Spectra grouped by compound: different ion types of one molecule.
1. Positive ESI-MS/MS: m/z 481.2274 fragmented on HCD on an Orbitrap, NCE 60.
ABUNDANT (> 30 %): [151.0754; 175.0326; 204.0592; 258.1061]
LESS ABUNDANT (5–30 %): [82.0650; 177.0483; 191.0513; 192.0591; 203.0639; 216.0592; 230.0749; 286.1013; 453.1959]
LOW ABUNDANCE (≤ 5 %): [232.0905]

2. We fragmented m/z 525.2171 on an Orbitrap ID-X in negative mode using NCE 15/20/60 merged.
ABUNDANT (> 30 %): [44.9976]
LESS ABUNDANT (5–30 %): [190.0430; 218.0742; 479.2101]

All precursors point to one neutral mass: 480.2201 from 481.2274 as [M+H]+, 480.2189 from 525.2171 as [M+HCOO]-.
Composition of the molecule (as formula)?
C26H32N4O3S
Main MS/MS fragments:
from the [M+H]+ precursor, 453.1959 C24H29N4O3S+, 258.1061 C14H16N3S+, 204.0592 C10H10N3S+, 175.0326 C9H7N2S+, 151.0754 C9H11O2+
Assigned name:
1-{2-CYCLOBUTYL-5-METHYLTHIENO[3,4-D]PYRIMIDIN-4-YL}-N-[(3,5-DIMETHOXYPHENYL)METHYL]PIPERIDINE-4-CARBOXAMIDE
SMILES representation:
C1(C(=O)NCc2cc(OC)cc(OC)c2)CCN(c2nc(C3CCC3)nc3csc(C)c23)CC1
